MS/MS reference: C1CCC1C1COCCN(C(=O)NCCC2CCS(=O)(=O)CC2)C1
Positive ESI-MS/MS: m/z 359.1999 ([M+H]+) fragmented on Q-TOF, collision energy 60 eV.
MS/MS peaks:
| m/z | rel. int. | ion |
|---|---|---|
| 74.061 | 100 | C3H8NO+ |
| 156.139 | 59 | C9H18NO+ |
| 95.086 | 41 | C7H11+ |
| 67.055 | 24 | C5H7+ |
| 93.070 | 14 | C7H9+ |
| 128.107 | 11 | C7H14NO+ |
| 88.077 | 8 | C4H10NO+ |
| 91.055 | 7 | C7H7+ |
CCS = 179.4
